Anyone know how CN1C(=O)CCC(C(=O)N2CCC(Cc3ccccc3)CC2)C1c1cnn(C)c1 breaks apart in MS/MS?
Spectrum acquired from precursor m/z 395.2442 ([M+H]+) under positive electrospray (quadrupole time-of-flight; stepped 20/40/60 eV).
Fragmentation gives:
220.1091 (100, C11H14N3O2+), 178.0979 (24, C9H12N3O+), 124.0873 (16, C6H10N3+), 395.2450 (14, C23H31N4O2+), 192.1136 (14, C10H14N3O+), 147.0557 (12, C8H7N2O+), 121.0765 (12, C7H9N2+), 189.0663 (11, C10H9N2O2+)
